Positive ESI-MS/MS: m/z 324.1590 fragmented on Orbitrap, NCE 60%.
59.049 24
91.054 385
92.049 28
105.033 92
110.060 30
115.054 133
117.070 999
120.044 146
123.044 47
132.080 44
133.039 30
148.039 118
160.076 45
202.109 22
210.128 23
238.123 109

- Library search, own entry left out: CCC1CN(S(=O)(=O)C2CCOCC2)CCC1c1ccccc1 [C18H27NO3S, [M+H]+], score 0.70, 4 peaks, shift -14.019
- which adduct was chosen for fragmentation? [M+H]+
- Candidate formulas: C8H21F4N7S (+0.6 ppm), C12H22F5NO3 (-0.8 ppm), C20H21NO3 (-1.3 ppm); 19 CHNOPSFCl formulas within 5 ppm
- So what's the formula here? C20H21NO3
- Which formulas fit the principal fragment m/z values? 148.039 C8H6NO2+; 120.044 C7H6NO+; 117.070 C9H9+; 115.054 C9H7+; 91.054 C7H7+
- Which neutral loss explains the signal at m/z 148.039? C12H16O
- 2D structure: O=C(Nc1cccc(C2OCCCO2)c1)C1(c2ccccc2)CC1
